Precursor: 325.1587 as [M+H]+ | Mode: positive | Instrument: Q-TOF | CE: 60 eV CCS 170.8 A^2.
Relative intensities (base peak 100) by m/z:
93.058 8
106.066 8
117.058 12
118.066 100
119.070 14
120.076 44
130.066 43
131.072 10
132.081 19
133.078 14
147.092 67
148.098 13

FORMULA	C16H24N2O3S
SMILES	CCC(C)CC(=O)N1CCN(S(C)(=O)=O)c2ccccc2C1
NAME	1-(1-methanesulfonyl-2,3,4,5-tetrahydro-1H-1,4-benzodiazepin-4-yl)-3-methylpentan-1-one
